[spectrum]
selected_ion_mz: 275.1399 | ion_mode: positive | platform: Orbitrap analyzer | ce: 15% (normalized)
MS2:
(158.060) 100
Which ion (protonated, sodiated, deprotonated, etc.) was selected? [M+H]+
Formula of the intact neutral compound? C15H18N2O3
Rings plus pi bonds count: 8
Canonical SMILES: CC(C)C(NC(=O)c1ccc2ccn(C)c2c1)C(=O)O
